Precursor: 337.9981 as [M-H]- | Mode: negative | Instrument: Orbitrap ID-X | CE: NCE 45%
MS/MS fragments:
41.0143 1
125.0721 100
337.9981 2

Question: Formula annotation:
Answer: C13H14BrN3OS
Question: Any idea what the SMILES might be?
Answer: CC(C)CC(=O)Nc1nc(-c2ccc(Br)cc2)ns1
